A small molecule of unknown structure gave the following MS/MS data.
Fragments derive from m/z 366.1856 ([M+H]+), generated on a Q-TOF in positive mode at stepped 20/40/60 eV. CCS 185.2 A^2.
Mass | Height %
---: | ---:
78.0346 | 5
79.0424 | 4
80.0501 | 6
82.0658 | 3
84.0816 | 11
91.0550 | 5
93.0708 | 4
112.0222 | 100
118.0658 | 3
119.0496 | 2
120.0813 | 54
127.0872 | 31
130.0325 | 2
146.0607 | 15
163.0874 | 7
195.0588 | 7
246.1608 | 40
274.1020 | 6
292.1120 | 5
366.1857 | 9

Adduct [M+H]+ -> M = 366.1856 - 1.0073 = 365.1783 Da
Entry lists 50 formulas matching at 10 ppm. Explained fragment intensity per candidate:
C18H25ClFN5 +0.2 ppm, 98%
C18H27N3O3S +2.8 ppm, 100%
C16H24FN7S -4.0 ppm, 98%
C12H28N7O2PS +5.6 ppm, 95%
C11H24FN9O2S +7.0 ppm, 95%
C18H25ClFN5 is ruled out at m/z 130.0325, a fragment that C18H27N3O3S explains as C5H8NOS+.
Scoring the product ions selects C18H27N3O3S (mass error +2.8 ppm, RDBE 7).
Consistent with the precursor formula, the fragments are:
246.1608 C14H20N3O+, loss of C4H8O2S
146.0607 C9H8NO+, loss of C9H20N2O2S
127.0872 C6H11N2O+, loss of C12H17NO2S
120.0813 C8H10N+, loss of C10H18N2O3S
84.0816 C5H10N+, loss of C13H18N2O3S; tetrahydropyridinium (piperidine type)
Everything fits N-[1-(2-methylpropane-2-sulfonyl)piperidin-4-yl]-2,3-dihydro-1H-isoindole-2-carboxamide, C18H27N3O3S, SMILES CC(C)(C)S(=O)(=O)N1CCC(NC(=O)N2Cc3ccccc3C2)CC1.
